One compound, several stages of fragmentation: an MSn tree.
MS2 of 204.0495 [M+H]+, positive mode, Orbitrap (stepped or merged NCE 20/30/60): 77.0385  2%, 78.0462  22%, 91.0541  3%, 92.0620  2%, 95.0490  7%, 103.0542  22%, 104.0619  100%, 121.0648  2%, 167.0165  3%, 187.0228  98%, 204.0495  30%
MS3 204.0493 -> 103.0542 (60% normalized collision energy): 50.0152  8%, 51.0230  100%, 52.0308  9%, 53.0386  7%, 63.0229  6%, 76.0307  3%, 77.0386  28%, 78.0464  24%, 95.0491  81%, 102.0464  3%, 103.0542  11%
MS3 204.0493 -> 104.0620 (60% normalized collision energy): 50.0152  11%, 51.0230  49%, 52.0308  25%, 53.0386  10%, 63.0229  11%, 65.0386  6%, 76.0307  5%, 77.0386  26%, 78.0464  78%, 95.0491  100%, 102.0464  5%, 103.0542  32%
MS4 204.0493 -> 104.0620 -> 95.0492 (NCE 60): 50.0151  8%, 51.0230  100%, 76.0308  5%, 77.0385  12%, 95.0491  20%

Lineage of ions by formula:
C8H11FNO2S+ -(FH4NO2S)-> C8H7+
C8H11FNO2S+ -(FH3NO2S)-> C8H8+
- What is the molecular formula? C8H10FNO2S
- Molecular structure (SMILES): NCCc1ccc(S(=O)(=O)F)cc1
